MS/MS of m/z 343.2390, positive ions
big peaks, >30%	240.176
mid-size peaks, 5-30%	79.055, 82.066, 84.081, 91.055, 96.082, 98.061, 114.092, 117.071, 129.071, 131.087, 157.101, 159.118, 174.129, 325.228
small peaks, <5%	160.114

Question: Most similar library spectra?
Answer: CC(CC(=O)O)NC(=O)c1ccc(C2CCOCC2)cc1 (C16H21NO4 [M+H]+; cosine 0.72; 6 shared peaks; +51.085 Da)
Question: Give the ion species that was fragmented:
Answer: [M+H]+
Question: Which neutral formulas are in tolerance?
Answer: C14H30N8S (+0.9 ppm), C21H30N2O2 (+2.9 ppm), C16H28F2N6 (-7.7 ppm), C18H31F5 (-8.4 ppm), C26H30 (-8.8 ppm); 20 CHNOPSFCl formulas within 10 ppm
Question: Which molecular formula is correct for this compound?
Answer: C21H30N2O2
Question: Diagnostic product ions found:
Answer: 84.081 = tetrahydropyridinium (piperidine type)
Question: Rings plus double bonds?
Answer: 8
Question: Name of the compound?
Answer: 1-[1-({4-hydroxypentacyclo[6.3.0.0^{2,6}.0^{3,10}.0^{5,9}]undecan-4-yl}methyl)piperidin-3-yl]pyrrolidin-2-one
Question: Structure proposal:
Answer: O=C1CCCN1C1CCCN(CC2(O)C3C4CC5C6CC(C53)C2C64)C1
Question: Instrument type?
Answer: Bruker timsTOF Pro 2
Question: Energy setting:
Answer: 60 eV
Question: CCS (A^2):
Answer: 184.3
